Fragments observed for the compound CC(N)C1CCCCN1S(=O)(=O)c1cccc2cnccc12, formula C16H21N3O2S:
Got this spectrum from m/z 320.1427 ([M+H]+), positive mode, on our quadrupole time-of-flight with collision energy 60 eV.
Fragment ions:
#1 75.023  0.044
#2 77.039  0.063
#3 82.065  0.027
#4 84.082  0.066
#5 96.081  0.023
#6 101.039  0.309
#7 102.034  0.036
#8 110.097  0.048
#9 116.050  0.076
#10 128.050  1.000
#11 129.045  0.041
#12 146.061  0.027
#13 154.064  0.021
#14 156.057  0.029
#15 156.081  0.037
CCS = 173.1
